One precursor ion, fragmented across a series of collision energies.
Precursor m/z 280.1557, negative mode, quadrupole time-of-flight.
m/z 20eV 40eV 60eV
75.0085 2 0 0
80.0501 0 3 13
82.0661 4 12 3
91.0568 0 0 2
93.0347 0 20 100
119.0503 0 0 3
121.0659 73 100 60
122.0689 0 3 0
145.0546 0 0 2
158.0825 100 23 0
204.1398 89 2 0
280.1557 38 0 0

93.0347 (C6H5O-) becomes the base peak at high energy, while 158.0825 (C7H12NO3-) holds that role at low energy.
- What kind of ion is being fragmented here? [M-H]-
- Assign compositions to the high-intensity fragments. 204.1398 C13H18NO-; 158.0825 C7H12NO3-; 121.0659 C8H9O-; 93.0347 C6H5O-; 82.0661 C5H8N-; 80.0501 C5H6N-
- Molecular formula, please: C15H23NO4
- Canonical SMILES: COCC1(C(=O)O)CCCN1C(=O)C=C1CCCCC1
- Record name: 1-(2-cyclohexylideneacetyl)-2-(methoxymethyl)pyrrolidine-2-carboxylic acid
